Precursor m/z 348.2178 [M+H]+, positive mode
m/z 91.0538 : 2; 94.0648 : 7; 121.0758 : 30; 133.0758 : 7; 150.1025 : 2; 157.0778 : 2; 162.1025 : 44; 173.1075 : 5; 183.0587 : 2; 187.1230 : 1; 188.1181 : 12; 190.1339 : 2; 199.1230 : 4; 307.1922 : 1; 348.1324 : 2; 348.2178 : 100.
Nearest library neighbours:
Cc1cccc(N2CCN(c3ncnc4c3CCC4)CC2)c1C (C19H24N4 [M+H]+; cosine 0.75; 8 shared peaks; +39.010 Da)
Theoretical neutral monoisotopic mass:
347.2110
Molecular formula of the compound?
C21H25N5
Formula, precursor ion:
C21H26N5+
SMILES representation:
Cc1nc2c(c(N3CC(n4c(C(C)C)nc5ccccc54)C3)n1)CCC2
Instrument:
Orbitrap ID-X
Energy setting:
stepped or merged NCE 20/45/60
